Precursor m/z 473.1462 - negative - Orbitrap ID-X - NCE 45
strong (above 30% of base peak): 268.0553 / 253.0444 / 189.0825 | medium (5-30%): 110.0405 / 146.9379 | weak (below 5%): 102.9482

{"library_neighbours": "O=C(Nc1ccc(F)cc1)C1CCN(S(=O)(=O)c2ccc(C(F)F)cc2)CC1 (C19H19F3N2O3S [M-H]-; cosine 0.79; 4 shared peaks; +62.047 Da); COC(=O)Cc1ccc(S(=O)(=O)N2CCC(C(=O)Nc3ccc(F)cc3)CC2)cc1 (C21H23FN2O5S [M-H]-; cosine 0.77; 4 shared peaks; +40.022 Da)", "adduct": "[M-H]-", "neutral_mass": "474.1537", "candidate_formulas": "C23H24F2N4O3S (-0.5 ppm), C24H28FN2O3PS (-1.6 ppm), C18H36ClN2O4PS2 (-1.7 ppm), C19H27ClF4N2O5 (-2.1 ppm), C16H27ClF3N6O3P (+2.5 ppm); 166 CHNOPSFCl formulas within 5 ppm", "formula": "C23H24F2N4O3S", "smiles": "Cc1nn(-c2ccc(F)cc2)c(C)c1S(=O)(=O)N1CCC(C(=O)Nc2ccccc2F)CC1"}
